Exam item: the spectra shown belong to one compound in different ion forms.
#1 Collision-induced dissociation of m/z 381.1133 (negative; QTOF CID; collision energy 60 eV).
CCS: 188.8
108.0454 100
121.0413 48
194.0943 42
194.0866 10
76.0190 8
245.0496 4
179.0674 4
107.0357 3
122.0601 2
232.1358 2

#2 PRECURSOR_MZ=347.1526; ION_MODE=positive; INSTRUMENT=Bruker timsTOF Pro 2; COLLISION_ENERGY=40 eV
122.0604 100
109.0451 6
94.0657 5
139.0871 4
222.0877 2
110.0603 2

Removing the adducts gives 346.1439 from 381.1133 as [M+Cl]-, 346.1453 from 347.1526 as [M+H]+.
State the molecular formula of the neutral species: C17H19FN4O3. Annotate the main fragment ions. from the [M+Cl]- precursor, 108.0454 C6H6NO-; 76.0190 C5H2N-. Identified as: 2-({[(4-fluorophenyl)methyl]carbamoyl}amino)-N-[(6-methoxypyridin-3-yl)methyl]acetamide. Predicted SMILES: COc1ccc(CNC(=O)CNC(=O)NCc2ccc(F)cc2)cn1.
